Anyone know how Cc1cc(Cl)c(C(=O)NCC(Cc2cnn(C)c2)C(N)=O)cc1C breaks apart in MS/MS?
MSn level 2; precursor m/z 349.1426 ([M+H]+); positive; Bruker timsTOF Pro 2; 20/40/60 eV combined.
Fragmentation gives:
<pre>
- 77.0398, int 3 C6H5+
- 95.0615, int 14 C5H7N2+
- 103.0551, int 8 C8H7+
- 121.0769, int 4 C7H9N2+
- 137.0713, int 6 C7H9N2O+
- 139.0319, int 14 C8H8Cl+
- 149.0721, int 10
- 167.0267, int 100 C9H8ClO+
- 184.0528, int 6 C9H11ClNO+
- 332.1162, int 48 C17H19ClN3O2+
</pre>
